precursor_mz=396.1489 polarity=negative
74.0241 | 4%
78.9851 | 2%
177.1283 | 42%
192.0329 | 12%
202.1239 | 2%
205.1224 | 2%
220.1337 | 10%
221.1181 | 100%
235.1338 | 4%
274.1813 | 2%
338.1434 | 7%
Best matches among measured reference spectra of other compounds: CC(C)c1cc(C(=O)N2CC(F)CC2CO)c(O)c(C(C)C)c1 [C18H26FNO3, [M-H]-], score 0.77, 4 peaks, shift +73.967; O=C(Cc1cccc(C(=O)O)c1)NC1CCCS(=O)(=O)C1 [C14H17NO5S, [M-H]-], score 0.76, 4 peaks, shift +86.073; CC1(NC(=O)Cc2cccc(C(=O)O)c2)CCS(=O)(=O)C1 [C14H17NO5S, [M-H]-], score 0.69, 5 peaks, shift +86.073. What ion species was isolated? [M-H]-. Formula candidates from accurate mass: C13H26F3NO9 (+0.5 ppm), C19H27NO6S (+0.7 ppm), C16H26ClF2N3O4 (-4.6 ppm), C19H24FNO7 (+6.3 ppm); 104 CHNOPSFCl formulas within 10 ppm. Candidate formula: C19H27NO6S. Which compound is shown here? [(1,1-dioxo-1lambda6-thiolan-3-yl)carbamoyl]methyl 2-hydroxy-3,5-bis(propan-2-yl)benzoate. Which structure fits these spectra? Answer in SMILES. C(OC(=O)c1cc(C(C)C)cc(C(C)C)c1O)C(=O)NC1CCS(=O)(=O)C1. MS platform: Bruker timsTOF Pro 2. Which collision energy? 40 eV. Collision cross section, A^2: 197.4.
